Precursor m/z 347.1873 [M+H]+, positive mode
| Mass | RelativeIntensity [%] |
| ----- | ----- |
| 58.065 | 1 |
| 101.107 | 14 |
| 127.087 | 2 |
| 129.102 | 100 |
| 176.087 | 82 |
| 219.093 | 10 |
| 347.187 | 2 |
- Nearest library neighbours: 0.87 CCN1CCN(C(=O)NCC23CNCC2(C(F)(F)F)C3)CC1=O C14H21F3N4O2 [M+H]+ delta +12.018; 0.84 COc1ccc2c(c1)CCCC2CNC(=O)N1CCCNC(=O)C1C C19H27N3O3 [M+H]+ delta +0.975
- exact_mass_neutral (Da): 346.1805
- From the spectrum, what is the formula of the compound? C18H23FN4O2
- Main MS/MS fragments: 176.087 C11H11FN+; 129.102 C6H13N2O+; 101.107 C5H13N2+
- Functional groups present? lactam, urea, benzene ring, indole, piperazine, aryl fluoride
- What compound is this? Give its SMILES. CC1CN(C(=O)NCCc2cn(C)c3cc(F)ccc23)CC(=O)N1C
- Instrument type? Orbitrap ID-X
- Collision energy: NCE 20
